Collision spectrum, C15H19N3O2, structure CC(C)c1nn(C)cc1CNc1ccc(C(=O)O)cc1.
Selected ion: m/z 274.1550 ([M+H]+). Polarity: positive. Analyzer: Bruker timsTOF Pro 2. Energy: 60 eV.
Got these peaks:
over 30%: m/z 95.061 [C5H7N2+] 123.092 [C7H11N2+] 77.039 [C6H5+] 68.050 150.055 [C8H8NO2+] 109.077 [C6H9N2+] 83.061 [C4H7N2+] 79.054 [C6H7+]
5 to 30%: m/z 97.077 [C5H9N2+] 110.084 [C6H10N2+] 104.050 [C7H6N+] 137.107 [C8H13N2+] 82.065 80.050 [C5H6N+] 65.039 106.065 [C7H8N+]
Collision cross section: 173.1
